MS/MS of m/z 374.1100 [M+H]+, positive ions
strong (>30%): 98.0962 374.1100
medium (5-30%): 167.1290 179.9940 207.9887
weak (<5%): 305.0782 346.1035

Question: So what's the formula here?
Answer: C17H19N5OS2
Question: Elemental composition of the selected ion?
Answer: C17H20N5OS2+
Question: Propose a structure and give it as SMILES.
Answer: O=C(Cc1csc(-c2cccs2)n1)N1CCC(Cn2ccnn2)CC1
Question: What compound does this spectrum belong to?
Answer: 2-[2-(thiophen-2-yl)-1,3-thiazol-4-yl]-1-{4-[(1H-1,2,3-triazol-1-yl)methyl]piperidin-1-yl}ethan-1-one
Question: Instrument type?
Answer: Orbitrap ID-X
Question: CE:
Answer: NCE 20%
